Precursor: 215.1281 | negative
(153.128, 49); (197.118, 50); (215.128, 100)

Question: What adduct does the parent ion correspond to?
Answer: [M-H]-
Question: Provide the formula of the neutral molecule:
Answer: C11H20O4
Question: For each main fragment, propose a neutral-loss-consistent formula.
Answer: 197.118 C11H17O3-, 153.128 C10H17O-
Question: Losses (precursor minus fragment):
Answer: H2O (water) to 197.118
Question: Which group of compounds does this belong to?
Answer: Lipids and lipid-like molecules > Fatty Acyls > Fatty acids and conjugates
Question: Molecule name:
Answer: Undecanedioic acid
Question: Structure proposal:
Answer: O=C(O)CCCCCCCCCC(=O)O
Question: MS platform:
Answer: Orbitrap ID-X
Question: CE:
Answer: NCE 20/30/60 merged
